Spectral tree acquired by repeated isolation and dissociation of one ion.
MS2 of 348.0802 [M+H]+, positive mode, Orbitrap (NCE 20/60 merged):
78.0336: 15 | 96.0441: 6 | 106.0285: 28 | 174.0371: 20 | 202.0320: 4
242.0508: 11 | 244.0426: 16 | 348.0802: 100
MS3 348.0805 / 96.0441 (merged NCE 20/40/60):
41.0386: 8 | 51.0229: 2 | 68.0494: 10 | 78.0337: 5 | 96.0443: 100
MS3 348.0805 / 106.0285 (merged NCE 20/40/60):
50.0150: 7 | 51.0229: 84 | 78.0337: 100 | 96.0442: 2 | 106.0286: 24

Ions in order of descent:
C19H14N3O2S+, minus C13H10N2OS gives C6H4NO+
Question: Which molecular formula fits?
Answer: C19H13N3O2S
Question: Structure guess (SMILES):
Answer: O=C(Nc1ccc(-c2nc3ccccc3s2)c(O)c1)c1cccnc1
